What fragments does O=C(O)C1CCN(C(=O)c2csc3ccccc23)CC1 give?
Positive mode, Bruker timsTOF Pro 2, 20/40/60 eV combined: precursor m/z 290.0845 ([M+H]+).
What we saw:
strong | 161.006
medium | 133.011; 290.085; 89.039
CCS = 165.5
